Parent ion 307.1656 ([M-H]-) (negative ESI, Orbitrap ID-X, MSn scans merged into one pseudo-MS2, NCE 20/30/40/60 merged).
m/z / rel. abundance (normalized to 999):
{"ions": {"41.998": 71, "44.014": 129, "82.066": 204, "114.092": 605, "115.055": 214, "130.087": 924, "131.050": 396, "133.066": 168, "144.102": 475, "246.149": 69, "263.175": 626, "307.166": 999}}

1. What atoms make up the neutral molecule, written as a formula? C16H24N2O4
2. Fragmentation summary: 263.175 C15H23N2O2-, 130.087 C6H12NO2-, 114.092 C6H12NO-
3. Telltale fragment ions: 41.998 = cyanate
4. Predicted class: Peptidomimetics / Hybrid peptides
5. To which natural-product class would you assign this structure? Amino acids and Peptides > Small peptides
6. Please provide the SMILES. CC(C)CC(NC(=O)C(O)C(N)Cc1ccccc1)C(=O)O
7. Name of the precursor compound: Bestatin
